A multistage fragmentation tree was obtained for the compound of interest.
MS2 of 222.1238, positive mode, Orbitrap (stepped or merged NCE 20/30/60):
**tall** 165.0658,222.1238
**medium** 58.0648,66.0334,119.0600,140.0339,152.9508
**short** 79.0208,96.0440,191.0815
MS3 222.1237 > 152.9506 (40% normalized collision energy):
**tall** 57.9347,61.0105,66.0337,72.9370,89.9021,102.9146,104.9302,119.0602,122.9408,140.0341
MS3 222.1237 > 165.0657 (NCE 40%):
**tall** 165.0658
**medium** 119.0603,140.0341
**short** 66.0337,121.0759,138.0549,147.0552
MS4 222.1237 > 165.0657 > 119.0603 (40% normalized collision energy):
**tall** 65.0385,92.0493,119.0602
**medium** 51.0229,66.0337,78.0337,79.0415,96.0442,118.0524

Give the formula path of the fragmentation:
C11H16N3O2+ -(C3H7N)-> C8H9N2O2+ -(CH2O2)-> C7H7N2+
ADDUCT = [M+H]+
FORMULA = C11H15N3O2
SMILES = CN1CCN(c2cc(C(=O)O)ccn2)CC1
